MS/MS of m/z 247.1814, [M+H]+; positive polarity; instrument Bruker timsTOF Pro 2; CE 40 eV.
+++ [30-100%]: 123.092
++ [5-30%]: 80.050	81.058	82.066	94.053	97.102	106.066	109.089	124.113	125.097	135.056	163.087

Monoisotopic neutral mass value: 246.1732
Give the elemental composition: C15H22N2O
Precursor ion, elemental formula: C15H23N2O+
Write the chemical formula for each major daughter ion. 135.056 C7H7N2O+; 125.097 C8H13O+; 124.113 C8H14N+; 123.092 C7H11N2+; 106.066 C7H8N+; 97.102 C7H13+; 94.053 C5H6N2+; 80.050 C5H6N+
Structure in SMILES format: CCN(C(=O)C1C(C)(C)C1(C)C)c1cccnc1
